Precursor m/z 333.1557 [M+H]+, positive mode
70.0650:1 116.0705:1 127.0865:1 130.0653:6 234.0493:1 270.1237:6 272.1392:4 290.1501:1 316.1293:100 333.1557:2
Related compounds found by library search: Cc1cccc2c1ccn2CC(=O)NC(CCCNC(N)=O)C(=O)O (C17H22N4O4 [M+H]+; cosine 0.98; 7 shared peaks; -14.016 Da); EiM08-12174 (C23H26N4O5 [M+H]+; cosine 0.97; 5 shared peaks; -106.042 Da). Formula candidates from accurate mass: C16H20N4O4 (-0.1 ppm), C13H24ClF3N2O2 (+1.8 ppm), C11H21ClN8O2 (+2.5 ppm), C18H27Cl2F (+3.1 ppm); 26 CHNOPSFCl formulas within 5 ppm. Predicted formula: C16H20N4O4. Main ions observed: 316.1293 C16H18N3O4+; 270.1237 C15H16N3O2+; 130.0653 C9H8N+. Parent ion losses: H3N (ammonia) to 316.1293. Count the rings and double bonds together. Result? 9. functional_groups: carboxylic acid, amide, urea, benzene ring, indole. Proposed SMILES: NC(=O)NCCCC(NC(=O)Cn1ccc2ccccc21)C(=O)O. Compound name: EiM08-11096. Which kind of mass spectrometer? Orbitrap ID-X. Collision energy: NCE 15%.
